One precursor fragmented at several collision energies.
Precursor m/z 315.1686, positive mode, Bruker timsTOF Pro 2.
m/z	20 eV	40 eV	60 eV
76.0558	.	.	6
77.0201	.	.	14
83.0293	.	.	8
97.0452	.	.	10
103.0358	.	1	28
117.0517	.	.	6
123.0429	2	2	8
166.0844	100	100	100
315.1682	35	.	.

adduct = [M+H]+
fragments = 166.0844 C7H11F3N+, 103.0358 C5H5F2+, 97.0452 C6H6F+, 77.0201 C3H3F2+
formula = C16H21F3N2O
name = N-(3,5-dimethylphenyl)-2-[3-(trifluoromethyl)piperidin-1-yl]acetamide
smiles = Cc1cc(C)cc(NC(=O)CN2CCCC(C(F)(F)F)C2)c1
